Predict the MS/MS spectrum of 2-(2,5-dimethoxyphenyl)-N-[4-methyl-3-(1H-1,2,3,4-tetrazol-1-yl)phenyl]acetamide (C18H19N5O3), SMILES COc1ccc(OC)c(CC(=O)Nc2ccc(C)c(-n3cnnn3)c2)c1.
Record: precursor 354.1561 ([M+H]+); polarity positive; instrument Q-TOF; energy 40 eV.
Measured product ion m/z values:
big peaks, 30-100%: [121.0653, 151.0758]
mid-size peaks, 5-30%: [77.0396, 91.0550, 107.0739, 123.0813, 148.0874]
small peaks, 0-5%: [78.0474, 106.0649, 108.0578, 131.0613, 133.0639]
CCS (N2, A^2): 262.4
